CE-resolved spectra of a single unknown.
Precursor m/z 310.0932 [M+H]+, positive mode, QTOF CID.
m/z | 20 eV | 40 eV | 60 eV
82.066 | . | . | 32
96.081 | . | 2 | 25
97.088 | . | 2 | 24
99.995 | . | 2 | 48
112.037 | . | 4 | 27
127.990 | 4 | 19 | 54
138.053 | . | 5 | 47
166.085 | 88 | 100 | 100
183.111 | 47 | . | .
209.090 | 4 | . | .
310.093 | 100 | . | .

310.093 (C12H16ClF3N3O+) is most intense at low collision energy but is overtaken by 166.085 (C7H11F3N+) at high collision energy.
Question: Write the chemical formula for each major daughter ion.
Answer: 183.111 C7H14F3N2+, 166.085 C7H11F3N+, 138.053 C5H7F3N+, 127.990 C5H3ClNO+, 112.037 C3H5F3N+, 99.995 C4H3ClN+, 97.088 C6H11N+, 96.081 C6H10N+
Question: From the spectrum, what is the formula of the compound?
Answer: C12H15ClF3N3O
Question: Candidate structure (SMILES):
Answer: CN1CC(NC(=O)c2cc(Cl)c[nH]2)CCC1C(F)(F)F
